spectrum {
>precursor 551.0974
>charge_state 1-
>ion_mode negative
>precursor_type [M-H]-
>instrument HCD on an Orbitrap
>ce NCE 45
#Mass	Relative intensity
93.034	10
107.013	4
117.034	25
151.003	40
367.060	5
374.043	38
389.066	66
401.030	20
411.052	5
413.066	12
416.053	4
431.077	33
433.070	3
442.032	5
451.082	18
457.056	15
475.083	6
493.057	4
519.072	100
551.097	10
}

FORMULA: C31H20O10
SMILES: COc1ccc(-c2cc(=O)c3c(O)cc(O)cc3o2)cc1-c1c(O)cc(O)c2c(=O)cc(-c3ccc(O)cc3)oc12
NAME: Bilobetin
